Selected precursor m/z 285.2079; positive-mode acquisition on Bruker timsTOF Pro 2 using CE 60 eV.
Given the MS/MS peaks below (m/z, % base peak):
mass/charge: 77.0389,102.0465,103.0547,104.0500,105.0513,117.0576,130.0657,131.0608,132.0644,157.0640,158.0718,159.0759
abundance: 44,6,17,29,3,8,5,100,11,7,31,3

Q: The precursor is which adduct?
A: [M+H]+
Q: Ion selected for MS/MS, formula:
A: C17H25N4+
Q: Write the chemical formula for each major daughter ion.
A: 158.0718 C9H8N3+, 157.0640 C9H7N3+, 130.0657 C9H8N+, 117.0576 C8H7N+, 104.0500 C7H6N+, 103.0547 C8H7+, 102.0465 C8H6+, 77.0389 C6H5+
Q: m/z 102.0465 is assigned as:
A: C8H6+
Q: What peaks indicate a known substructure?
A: 77.0389 = phenyl
Q: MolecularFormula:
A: C17H24N4
Q: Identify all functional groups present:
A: secondary amine, benzene ring, long alkyl chain
Q: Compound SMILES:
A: c1ccc(C(NC2CCCCCCC2)c2nnc[nH]2)cc1
